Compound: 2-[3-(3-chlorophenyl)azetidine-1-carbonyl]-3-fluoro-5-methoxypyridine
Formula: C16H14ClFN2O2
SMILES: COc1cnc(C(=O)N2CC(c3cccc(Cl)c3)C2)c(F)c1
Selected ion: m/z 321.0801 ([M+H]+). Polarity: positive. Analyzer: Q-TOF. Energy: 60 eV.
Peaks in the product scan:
strong (>30%): 126.0353 111.0119
medium (5-30%): 115.0548 96.0250 116.0623 83.0173 78.0345 144.0457 76.0188
weak (<5%): 92.0136 71.0297 98.0042
Ion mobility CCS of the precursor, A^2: 173.3
